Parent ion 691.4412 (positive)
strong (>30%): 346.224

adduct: [2M+H]+
formula: C18H27N5O2
precursor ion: C36H55N10O4+
instrument: Bruker timsTOF Pro 2
collision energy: 20 eV
ccs: 256.2
